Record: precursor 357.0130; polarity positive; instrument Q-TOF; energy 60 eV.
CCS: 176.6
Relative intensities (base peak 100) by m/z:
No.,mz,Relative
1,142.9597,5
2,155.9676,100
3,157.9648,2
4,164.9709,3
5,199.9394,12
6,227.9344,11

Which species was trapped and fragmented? [M+H]+
Best-fit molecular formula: C14H13ClN2O3S2
Structure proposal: O=C(O)C1CCCN(C(=O)c2csc(-c3ccc(Cl)s3)n2)C1
